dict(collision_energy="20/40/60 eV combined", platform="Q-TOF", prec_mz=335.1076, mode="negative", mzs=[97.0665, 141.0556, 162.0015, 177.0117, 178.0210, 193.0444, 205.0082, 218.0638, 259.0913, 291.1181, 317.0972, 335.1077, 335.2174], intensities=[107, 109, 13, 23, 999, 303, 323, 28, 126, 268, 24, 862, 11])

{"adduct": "[M-H]-", "neutral_mass": "336.1144", "candidate_formulas": "C16H20N2O4S (+1.5 ppm), C11H20F4N2O3S (+5.4 ppm), C14H17FN6OS (-5.9 ppm), C16H20F4OS (-6.6 ppm), C15H23F2O2PS (+7.2 ppm); 76 CHNOPSFCl formulas within 10 ppm", "formula": "C16H20N2O4S", "fragments": "205.0082 C9H5N2O2S-, 193.0444 C9H9N2OS-, 178.0210 C8H6N2OS-", "smiles": "Cc1nc2cc(OC)c(NC(=O)CC(C)(C)CC(=O)O)cc2s1"}
